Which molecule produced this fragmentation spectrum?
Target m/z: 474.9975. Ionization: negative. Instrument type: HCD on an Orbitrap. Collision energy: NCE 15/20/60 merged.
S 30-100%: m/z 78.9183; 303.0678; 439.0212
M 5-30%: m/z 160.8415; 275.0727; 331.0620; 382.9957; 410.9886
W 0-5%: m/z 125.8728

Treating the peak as [M+Cl]- leaves a neutral of 474.9975 - 34.9694 = 440.0281 Da.
Elemental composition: C20H14BrFN4O2, -0.7 ppm, RDBE 15.
Identify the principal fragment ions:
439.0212 C20H13BrFN4O2-, loss of hydrogen chloride (ClH)
410.9886 C18H9BrFN4O2-, loss of C2H5Cl
331.0620 C18H8FN4O2-, loss of C2H6BrCl
78.9183 Br-, loss of C20H14ClFN4O2; bromide
Structural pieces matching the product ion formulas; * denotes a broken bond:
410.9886 *Oc1ccc(Nc2c(-c3ccc(F)cc3)nc3cnc(Br)cn23)cc1O*
The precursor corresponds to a C20H14BrFN4O2 species with structure c1c(Nc2c(-c3ccc(F)cc3)nc3cnc(Br)cn23)ccc2c1OCCO2.
